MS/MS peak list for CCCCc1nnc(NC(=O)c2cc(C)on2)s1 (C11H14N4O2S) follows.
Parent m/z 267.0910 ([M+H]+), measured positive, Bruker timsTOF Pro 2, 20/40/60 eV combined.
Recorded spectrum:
minor, 0-5%: 85.969; 110.024; 141.048
moderate, 5-30%: 69.008; 84.080; 100.980; 140.999; 186.051
major, 30-100%: 184.054; 267.092
Ion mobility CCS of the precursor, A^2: 160.7
